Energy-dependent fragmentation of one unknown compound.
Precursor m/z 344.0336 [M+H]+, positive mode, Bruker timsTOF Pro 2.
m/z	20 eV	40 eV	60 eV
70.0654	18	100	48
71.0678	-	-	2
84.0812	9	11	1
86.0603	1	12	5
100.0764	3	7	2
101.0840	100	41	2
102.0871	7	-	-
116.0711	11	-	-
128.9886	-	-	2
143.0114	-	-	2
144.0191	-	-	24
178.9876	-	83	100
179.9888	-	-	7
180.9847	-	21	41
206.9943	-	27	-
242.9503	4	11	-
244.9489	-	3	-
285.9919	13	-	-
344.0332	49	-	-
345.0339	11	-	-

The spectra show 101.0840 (C5H11NO+) as the strongest signal at low energy, with 178.9876 (C7H3ClF3+) taking its place at high energy.
Question: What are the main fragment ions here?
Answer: 285.9919 C9H8ClF3NO2S+; 242.9503 C7H3ClF3O2S+; 178.9876 C7H3ClF3+; 101.0840 C5H11NO+; 86.0603 C4H8NO+; 84.0812 C5H10N+; 70.0654 C4H8N+
Question: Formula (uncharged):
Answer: C12H13ClF3NO3S
Question: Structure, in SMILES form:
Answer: CC1CN(S(=O)(=O)c2ccc(Cl)c(C(F)(F)F)c2)CCO1
Question: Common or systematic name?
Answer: 4-[4-chloro-3-(trifluoromethyl)benzenesulfonyl]-2-methylmorpholine
